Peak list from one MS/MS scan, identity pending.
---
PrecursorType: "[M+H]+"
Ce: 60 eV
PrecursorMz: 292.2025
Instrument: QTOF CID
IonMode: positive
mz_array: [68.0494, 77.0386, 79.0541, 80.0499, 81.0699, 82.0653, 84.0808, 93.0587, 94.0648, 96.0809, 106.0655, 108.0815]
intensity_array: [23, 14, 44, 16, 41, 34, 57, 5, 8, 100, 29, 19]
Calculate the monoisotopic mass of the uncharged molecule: 291.1947
Parent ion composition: C16H26N3O2+
Which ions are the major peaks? 96.0809 C6H10N+, 84.0808 C5H10N+, 82.0653 C5H8N+, 81.0699 C6H9+, 79.0541 C6H7+
Give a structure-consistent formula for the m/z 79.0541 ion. C6H7+
Neutral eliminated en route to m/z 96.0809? C10H16N2O2
Marker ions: 84.0808 = tetrahydropyridinium (piperidine type)
Give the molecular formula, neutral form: C16H25N3O2
Ring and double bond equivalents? 6
What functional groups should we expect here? alcohol; urea; piperidine
Compound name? N-(4-hydroxycyclohexyl)-4-(1H-pyrrol-1-yl)piperidine-1-carboxamide
In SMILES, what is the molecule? C(=O)(NC1CCC(O)CC1)N1CCC(n2cccc2)CC1
